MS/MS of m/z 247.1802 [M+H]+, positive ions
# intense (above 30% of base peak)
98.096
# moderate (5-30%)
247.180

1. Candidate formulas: C15H22N2O (-1.2 ppm)
2. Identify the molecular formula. C15H22N2O
3. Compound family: Piperidines / Piperidinecarboxylic acids and derivatives
4. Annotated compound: mepivacaine
5. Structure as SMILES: C1CCCN(C)C1C(=O)Nc1c(C)cccc1C
6. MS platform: Orbitrap ID-X
7. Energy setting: NCE 20%
